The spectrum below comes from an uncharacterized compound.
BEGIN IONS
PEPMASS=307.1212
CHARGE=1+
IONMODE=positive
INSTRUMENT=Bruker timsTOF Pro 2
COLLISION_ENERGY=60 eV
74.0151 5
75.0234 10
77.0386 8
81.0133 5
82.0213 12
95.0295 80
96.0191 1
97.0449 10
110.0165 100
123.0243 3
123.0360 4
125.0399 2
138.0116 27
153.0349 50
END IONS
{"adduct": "[M+H]+", "formula": "C14H15FN4O3", "groups": "amide; methoxy; benzene ring; aryl fluoride", "smiles": "COc1ccc(F)cc1C(=O)NC1CCOC1c1ncn[nH]1", "name": "5-fluoro-2-methoxy-N-[(2R,3S)-2-(1H-1,2,4-triazol-5-yl)oxolan-3-yl]benzamide"}
